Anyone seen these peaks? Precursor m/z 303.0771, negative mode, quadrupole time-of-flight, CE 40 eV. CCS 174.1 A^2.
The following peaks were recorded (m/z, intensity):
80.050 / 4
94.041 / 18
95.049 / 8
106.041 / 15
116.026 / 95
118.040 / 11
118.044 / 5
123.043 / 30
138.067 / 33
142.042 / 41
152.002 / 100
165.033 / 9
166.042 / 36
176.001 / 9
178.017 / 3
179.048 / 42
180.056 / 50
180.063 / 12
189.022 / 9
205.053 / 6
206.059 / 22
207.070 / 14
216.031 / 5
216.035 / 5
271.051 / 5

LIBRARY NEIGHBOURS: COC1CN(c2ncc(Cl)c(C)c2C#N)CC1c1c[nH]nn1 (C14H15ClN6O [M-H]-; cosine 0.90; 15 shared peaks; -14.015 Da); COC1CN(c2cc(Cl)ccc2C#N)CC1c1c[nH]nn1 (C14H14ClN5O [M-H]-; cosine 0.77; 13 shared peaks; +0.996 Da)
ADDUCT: [M-H]-
CANDIDATE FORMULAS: C11H22Cl2O5 (-0.2 ppm), C13H13ClN6O (+1.4 ppm), C9H14FN6O3P (-1.7 ppm), C12H18Cl2N4O (-4.6 ppm); 62 CHNOPSFCl formulas within 10 ppm
FORMULA: C13H13ClN6O
SMILES: COC1CN(c2ncc(C#N)cc2Cl)CC1c1c[nH]nn1
